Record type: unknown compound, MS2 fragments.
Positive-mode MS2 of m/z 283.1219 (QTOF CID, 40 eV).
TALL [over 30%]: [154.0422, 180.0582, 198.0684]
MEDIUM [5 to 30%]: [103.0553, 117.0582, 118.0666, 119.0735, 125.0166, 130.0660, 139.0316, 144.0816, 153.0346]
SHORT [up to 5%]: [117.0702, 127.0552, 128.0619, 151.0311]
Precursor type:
[M+H]+
Propose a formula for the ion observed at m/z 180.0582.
C10H11ClN+
Which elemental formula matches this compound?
C14H19ClN2O2
Rings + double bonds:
6
Substructure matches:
amide; primary amine; benzene ring; morpholine; aryl chloride
What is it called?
2-amino-1-[2-(2-chlorophenyl)morpholin-4-yl]butan-1-one
Putative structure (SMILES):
CCC(N)C(=O)N1CCOC(c2ccccc2Cl)C1
